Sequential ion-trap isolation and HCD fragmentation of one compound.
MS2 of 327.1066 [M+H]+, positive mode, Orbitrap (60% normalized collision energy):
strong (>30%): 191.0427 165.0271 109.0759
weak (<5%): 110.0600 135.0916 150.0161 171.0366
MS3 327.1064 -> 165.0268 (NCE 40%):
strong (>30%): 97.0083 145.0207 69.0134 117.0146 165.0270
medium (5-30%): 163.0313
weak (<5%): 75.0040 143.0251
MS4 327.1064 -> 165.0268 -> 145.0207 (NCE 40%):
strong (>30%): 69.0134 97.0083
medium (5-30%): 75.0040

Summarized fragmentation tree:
C14H14F3N4O2+ -(C9H10N2O)-> C5H4F3N2O+ -(FH)-> C5H3F2N2O+
Question: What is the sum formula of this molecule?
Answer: C14H13F3N4O2
Question: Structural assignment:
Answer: n1cc(C)ccc1NC(=O)C(C)n1nc(C(F)(F)F)ccc1=O
